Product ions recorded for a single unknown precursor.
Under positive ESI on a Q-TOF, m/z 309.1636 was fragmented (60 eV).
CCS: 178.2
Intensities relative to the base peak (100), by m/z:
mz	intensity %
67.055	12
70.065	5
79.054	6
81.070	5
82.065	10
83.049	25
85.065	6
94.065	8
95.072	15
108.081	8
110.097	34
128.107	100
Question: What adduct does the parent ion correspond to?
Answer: [M+H]+
Question: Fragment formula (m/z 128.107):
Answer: C7H14NO+
Question: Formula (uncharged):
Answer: C16H24N2O2S
Question: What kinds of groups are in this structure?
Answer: amide; alcohol; tertiary amine; piperidine; thiophene
Question: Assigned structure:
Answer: O=C(CCN1CCC(CO)CC1)N1CCc2sccc2C1
